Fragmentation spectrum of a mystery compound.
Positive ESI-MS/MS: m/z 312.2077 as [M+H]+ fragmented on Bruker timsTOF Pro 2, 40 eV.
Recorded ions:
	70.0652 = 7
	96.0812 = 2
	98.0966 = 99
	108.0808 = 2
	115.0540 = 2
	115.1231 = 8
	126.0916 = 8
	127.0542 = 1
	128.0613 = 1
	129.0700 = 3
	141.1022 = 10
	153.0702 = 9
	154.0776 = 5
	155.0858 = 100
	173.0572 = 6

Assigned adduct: [M+H]+. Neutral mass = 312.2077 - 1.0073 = 311.2004 Da.
Even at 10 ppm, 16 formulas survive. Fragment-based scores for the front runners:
C16H26FN3O2 -1.5 ppm, 53%
C19H25N3O +2.1 ppm, 97%
C9H23F2N9O +3.4 ppm, 94%
C11H29N5O3S +4.2 ppm, 86%
Scoring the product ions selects C19H25N3O (mass error +2.1 ppm, RDBE 9).
Here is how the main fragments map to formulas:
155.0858 C12H11+, loss of C7H15N3O
154.0776 C12H10+, loss of C7H16N3O
153.0702 C12H9+, loss of C7H17N3O
141.1022 C7H13N2O+, loss of C12H13N
129.0700 C10H9+, loss of C9H17N3O
126.0916 C7H12NO+, loss of C12H14N2
115.1231 C6H15N2+, loss of C13H11NO
98.0966 C6H12N+, loss of C13H14N2O
70.0652 C4H8N+, loss of C15H18N2O
Verdict: 3-(1-methylpiperidin-3-yl)-1-[1-(naphthalen-1-yl)ethyl]urea, formula C19H25N3O, SMILES CC(NC(=O)NC1CCCN(C)C1)c1cccc2ccccc12.
